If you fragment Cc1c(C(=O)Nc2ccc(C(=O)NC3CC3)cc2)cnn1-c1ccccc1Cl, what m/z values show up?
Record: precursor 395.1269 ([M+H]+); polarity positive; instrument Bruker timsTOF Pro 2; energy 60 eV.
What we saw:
TALL (over 30%): 219.032. MEDIUM (5 to 30%): 191.038 / 184.063 / 179.014 / 167.038 / 164.026 / 156.068 / 155.061 / 152.026 / 150.011 / 128.050. SHORT (up to 5%): 129.051.
Collision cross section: 207.7
